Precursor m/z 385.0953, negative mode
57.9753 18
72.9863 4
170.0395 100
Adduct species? [M-H]-. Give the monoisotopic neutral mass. 386.1024. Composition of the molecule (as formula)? C16H17F3N4O2S. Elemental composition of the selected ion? C16H16F3N4O2S-. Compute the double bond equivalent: 9. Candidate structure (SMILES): CC(NC(=O)Nc1nnc(C2CCCO2)s1)c1cccc(C(F)(F)F)c1. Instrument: Orbitrap ID-X. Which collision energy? NCE 30.
